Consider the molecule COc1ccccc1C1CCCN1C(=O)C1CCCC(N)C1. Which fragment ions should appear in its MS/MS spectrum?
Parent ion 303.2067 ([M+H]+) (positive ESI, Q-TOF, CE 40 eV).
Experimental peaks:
<peaks>
81.070 [9]
83.085 [6]
91.054 [13]
107.049 [6]
119.049 [10]
121.065 [7]
126.091 [16]
129.070 [5]
146.073 [12]
161.096 [100]
178.123 [15]
</peaks>
CCS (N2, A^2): 173.5
